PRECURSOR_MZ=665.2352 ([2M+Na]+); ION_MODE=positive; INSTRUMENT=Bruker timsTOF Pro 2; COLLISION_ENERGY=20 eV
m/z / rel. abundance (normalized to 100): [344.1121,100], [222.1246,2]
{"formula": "C17H15N5O2", "precursor_ion": "C34H30N10NaO4+", "fragments": "344.1121 C17H15N5NaO2+"}
